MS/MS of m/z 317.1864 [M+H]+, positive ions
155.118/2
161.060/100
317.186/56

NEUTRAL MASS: 316.1787
FORMULA: C18H24N2O3
FRAGMENTS: 161.060 C10H9O2+
SMILES: COc1ccc2oc(CN3CCCC(C(=O)N(C)C)C3)cc2c1
NAME: 1-[(5-methoxy-1-benzofuran-2-yl)methyl]-N,N-dimethylpiperidine-3-carboxamide
INSTRUMENT: Bruker timsTOF Pro 2
COLLISION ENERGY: 20 eV
CCS: 179.8
